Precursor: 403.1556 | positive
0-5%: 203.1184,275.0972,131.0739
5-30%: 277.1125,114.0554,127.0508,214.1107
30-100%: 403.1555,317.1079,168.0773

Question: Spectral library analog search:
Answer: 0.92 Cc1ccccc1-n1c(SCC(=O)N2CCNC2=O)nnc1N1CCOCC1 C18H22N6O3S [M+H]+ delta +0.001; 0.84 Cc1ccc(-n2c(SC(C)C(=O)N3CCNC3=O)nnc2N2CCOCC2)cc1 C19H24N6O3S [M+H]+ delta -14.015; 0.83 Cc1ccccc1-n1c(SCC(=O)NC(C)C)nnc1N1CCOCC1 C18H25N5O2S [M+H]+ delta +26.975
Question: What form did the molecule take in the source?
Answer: [M+H]+
Question: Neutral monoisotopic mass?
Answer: 402.1474
Question: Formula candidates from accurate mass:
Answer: C18H22N6O3S (+2.3 ppm), C14H28ClFN4O4S (-5.1 ppm), C11H24F5N4O4P (+6.9 ppm), C15H18N10O4 (-7.3 ppm); 145 CHNOPSFCl formulas within 10 ppm
Question: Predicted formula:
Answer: C18H22N6O3S
Question: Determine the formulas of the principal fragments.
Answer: 317.1079 C15H17N4O2S+; 277.1125 C13H17N4OS+; 114.0554 C5H8NO2+
Question: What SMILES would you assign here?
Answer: Cc1ccc(-n2c(SCC(=O)N3CCNC3=O)nnc2N2CCOCC2)cc1
Question: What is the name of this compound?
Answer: 1-(2-{[4-(4-methylphenyl)-5-(morpholin-4-yl)-4H-1,2,4-triazol-3-yl]sulfanyl}acetyl)imidazolidin-2-one
Question: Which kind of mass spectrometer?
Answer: Bruker timsTOF Pro 2
Question: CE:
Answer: stepped 20/40/60 eV
Question: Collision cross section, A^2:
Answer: 196.8
